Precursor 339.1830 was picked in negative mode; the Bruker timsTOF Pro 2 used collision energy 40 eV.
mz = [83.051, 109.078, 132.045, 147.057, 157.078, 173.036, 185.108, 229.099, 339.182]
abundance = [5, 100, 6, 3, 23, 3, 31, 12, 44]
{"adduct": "[M-H]-", "candidate_formulas": "C11H26ClFN8O (+0.2 ppm), C10H26FN8O2P (+0.7 ppm), C19H24N4O2 (+1.0 ppm), C16H30F2O3S (+5.6 ppm), C15H30ClFN2O3 (-7.7 ppm); 38 CHNOPSFCl formulas within 10 ppm", "formula": "C19H24N4O2", "precursor_ion": "C19H23N4O2-", "fragments": "229.099 C13H13N2O2-; 185.108 C12H13N2-; 157.078 C10H9N2-; 132.045 C8H6NO-; 109.078 C6H9N2-", "groups": "amide, lactam, benzene ring, pyrazole", "smiles": "CCc1cc(C(=O)Nc2cccc(CN3CCCCC3=O)c2)n(C)n1"}
